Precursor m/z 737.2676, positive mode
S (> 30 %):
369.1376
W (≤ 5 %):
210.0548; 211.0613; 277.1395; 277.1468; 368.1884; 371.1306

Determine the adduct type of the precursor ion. [2M+H]+
Give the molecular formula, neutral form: C19H20N4O2S
From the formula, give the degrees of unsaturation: 12
Which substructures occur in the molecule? aniline nitrogen; sulfonamide; benzene ring; pyrimidine
Translate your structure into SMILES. Cc1ccc2ncnc(NCc3cccc(N4CCCS4(=O)=O)c3)c2c1
Structure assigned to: 2-(3-{[(6-methylquinazolin-4-yl)amino]methyl}phenyl)-1lambda6,2-thiazolidine-1,1-dione
Which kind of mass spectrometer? Bruker timsTOF Pro 2
Which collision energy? 20/40/60 eV combined
Collision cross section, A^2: 253.3
